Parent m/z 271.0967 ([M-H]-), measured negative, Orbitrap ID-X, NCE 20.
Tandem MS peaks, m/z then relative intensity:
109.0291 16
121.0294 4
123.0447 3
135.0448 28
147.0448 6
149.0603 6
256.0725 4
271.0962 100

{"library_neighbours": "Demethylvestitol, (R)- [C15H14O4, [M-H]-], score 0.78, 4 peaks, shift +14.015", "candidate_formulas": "C10H17N4O3P (+0.5 ppm), C16H16O4 (-3.2 ppm), C7H18FN4O4P (-3.7 ppm), C9H21FN2O2S2 (+4.1 ppm), C8H18ClFN4O3 (-4.3 ppm); 14 CHNOPSFCl formulas within 5 ppm", "formula": "C16H16O4", "precursor_ion": "C16H15O4-", "smiles": "COc1ccc(C2COc3cc(O)ccc3C2)c(O)c1", "name": "(-)-Vestitol", "reported_from": "Glycyrrhiza uralensis, Wisteria brachybotrys, Lotus japonicus and 13 more"}
